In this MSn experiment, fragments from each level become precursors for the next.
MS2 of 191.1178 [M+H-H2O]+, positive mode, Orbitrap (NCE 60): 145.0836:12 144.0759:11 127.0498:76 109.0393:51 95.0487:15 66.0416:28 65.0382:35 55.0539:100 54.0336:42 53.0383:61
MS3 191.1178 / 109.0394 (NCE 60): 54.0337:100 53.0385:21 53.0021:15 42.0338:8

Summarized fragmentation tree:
C11H15N2O+, minus C6H10 gives C5H5N2O+
Top-ranked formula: C11H16N2O2. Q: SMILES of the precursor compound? Cc1cc(C(=O)O)nn1C1CCCCC1. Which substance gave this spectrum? 1-cyclohexyl-5-methyl-1H-pyrazole-3-carboxylic acid.
